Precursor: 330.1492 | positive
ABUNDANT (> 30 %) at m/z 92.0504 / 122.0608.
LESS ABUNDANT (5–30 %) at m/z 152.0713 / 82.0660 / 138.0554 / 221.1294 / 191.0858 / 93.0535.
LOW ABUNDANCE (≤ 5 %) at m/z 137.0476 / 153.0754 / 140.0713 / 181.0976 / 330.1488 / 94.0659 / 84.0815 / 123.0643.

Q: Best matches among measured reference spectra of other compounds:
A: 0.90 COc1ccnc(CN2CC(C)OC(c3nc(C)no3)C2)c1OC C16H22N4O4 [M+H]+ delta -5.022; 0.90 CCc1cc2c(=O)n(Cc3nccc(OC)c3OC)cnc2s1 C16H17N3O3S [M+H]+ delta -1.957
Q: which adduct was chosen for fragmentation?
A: [M+H]+
Q: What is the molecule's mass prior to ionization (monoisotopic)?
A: 329.1409
Q: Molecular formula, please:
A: C14H23N3O4S
Q: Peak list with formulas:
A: 152.0713 C8H10NO2+; 138.0554 C7H8NO2+; 122.0608 C7H8NO+; 92.0504 C6H6N+; 82.0660 C5H8N+
Q: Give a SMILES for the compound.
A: CCNS(=O)(=O)C1CCN(Cc2nccc(OC)c2OC)C1
Q: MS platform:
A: Bruker timsTOF Pro 2
Q: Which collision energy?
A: 40 eV
Q: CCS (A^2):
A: 171.9
